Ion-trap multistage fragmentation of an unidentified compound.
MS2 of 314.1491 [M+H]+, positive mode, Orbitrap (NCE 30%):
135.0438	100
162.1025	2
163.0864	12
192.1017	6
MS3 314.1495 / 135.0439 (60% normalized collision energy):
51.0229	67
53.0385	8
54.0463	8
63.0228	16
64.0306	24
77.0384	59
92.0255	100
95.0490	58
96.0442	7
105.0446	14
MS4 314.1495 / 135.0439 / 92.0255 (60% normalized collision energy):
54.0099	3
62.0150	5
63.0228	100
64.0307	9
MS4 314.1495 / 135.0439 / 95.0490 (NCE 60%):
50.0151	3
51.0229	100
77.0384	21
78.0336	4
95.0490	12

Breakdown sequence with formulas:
C17H20N3O3+, minus C9H13N3O gives C8H7O2+, minus C2H3O gives C6H4O+
C17H20N3O3+, minus C9H13N3O gives C8H7O2+, minus C2O gives C6H7O+
What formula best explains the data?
C17H19N3O3
Putative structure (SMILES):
c1ccnc(C(=O)NCCCNC(=O)c2ccccc2OC)c1
